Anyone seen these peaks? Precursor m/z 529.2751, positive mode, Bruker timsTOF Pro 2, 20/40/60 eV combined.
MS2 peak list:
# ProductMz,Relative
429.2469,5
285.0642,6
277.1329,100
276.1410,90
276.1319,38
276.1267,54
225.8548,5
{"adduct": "[2M+Na]+", "neutral_mass": "253.1426", "formula": "C12H19N3O3", "fragments": "276.1319 C12H19N3NaO3+"}
